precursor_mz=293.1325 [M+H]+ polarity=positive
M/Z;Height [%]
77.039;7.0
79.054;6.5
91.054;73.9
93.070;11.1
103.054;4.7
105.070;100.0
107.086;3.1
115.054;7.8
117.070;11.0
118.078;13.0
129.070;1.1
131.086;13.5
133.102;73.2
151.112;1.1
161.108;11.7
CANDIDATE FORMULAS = C9H19F3N2O5 (+2.1 ppm), C15H20N2O2S (+2.3 ppm), C7H16F4N6O2 (-6.4 ppm), C8H17FN8OS (+7.6 ppm); 29 CHNOPSFCl formulas within 10 ppm
FORMULA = C15H20N2O2S
FRAGMENTS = 133.102 C10H13+; 131.086 C10H11+; 118.078 C9H10+; 117.070 C9H9+; 115.054 C9H7+
DIAGNOSTIC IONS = 77.039 = phenyl
SMILES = Cc1cc(C)n(S(=O)(=O)c2ccc(C(C)(C)C)cc2)n1
NAME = 1-(4-tert-butylbenzenesulfonyl)-3,5-dimethyl-1H-pyrazole
INSTRUMENT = Bruker timsTOF Pro 2
COLLISION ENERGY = 40 eV
CCS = 168.7
